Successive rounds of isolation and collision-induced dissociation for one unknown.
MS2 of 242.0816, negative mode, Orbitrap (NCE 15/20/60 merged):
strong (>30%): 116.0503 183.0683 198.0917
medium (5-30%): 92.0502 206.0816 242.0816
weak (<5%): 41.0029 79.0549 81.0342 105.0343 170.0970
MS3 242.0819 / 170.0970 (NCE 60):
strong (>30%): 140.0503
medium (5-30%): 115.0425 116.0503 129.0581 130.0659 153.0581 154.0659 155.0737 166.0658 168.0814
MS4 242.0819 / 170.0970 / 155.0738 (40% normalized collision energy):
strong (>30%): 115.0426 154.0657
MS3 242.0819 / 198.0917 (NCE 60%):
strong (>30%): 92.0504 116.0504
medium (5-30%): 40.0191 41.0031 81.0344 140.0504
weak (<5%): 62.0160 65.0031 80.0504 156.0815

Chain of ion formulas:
C14H12NO3-, minus C2O3 gives C12H12N-, minus CH3 gives C11H9N-
C14H12NO3-, minus CO2 gives C13H12NO-
ADDUCT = [M-H]-
FORMULA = C14H13NO3
SMILES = Cc1cc(=O)n(-c2ccccc2)c(C)c1C(=O)O
NAME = 2,4-dimethyl-6-oxo-1-phenyl-1,6-dihydropyridine-3-carboxylic acid
